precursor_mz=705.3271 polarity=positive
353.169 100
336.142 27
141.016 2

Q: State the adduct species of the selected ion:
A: [2M+H]+
Q: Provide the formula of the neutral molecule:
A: C18H22F2N2O3
Q: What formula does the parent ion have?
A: C36H45F4N4O6+
Q: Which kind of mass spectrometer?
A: Bruker timsTOF Pro 2
Q: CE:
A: 40 eV
Q: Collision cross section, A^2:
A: 257.1
